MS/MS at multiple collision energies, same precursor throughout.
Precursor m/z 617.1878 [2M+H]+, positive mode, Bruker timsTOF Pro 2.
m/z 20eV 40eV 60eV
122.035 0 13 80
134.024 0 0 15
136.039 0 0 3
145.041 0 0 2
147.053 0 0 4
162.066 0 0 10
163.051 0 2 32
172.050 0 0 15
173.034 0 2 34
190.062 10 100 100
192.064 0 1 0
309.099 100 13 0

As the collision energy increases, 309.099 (C16H13N4O3+) gives way to 190.062 (C9H8N3O2+) as the dominant ion.
- Which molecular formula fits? C16H12N4O3
- Propose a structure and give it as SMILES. N#Cc1cccc(OCc2ccoc2C(=O)Nc2cn[nH]c2)c1
